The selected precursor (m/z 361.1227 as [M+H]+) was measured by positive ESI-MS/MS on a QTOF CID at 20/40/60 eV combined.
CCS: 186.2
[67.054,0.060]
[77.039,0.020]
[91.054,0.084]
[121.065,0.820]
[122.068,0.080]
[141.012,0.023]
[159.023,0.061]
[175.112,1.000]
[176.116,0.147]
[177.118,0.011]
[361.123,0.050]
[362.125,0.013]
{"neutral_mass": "360.1144", "formula": "C18H20N2O4S", "fragments": "175.112 C12H15O+, 159.023 C5H7N2O2S+, 121.065 C8H9O+, 91.054 C7H7+, 67.054 C5H7+", "groups": "carboxylic acid; amide; methoxy; benzene ring; thiazole", "smiles": "COc1cccc(C2(C(=O)NCc3nc(C(=O)O)cs3)CCCC2)c1"}
